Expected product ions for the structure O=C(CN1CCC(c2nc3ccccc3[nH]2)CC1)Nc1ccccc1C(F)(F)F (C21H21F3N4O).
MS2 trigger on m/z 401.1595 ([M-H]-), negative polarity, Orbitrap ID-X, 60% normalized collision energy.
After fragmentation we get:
(117.0451 3) <C7H5N2->
(120.0248 3) <C7H3FN->
(140.0310 6) <C7H4F2N->
(143.0607 8) <C9H7N2->
(156.0686 2) <C10H8N2->
(157.0526 3)
(157.0764 5) <C10H9N2->
(158.0476 2) <C9H6N2O->
(160.0371 97) <C7H5F3N->
(169.0763 25) <C11H9N2->
(171.0555 11)
(183.0792 5) <C11H9N3->
(184.0870 2) <C11H10N3->
(200.1184 6) <C12H14N3->
(212.1184 100) <C13H14N3->
